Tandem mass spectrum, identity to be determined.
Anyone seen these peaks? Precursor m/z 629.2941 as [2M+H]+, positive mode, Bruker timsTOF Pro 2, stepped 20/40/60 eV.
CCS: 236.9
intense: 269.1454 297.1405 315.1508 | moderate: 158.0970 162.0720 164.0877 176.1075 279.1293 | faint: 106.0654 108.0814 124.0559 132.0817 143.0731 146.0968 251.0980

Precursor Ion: C36H39F2N4O4+
Formula: C18H19FN2O2
Rdbe: 10
Smiles: O=C1C(Nc2cccc(CO)c2)CCCN1c1cccc(F)c1
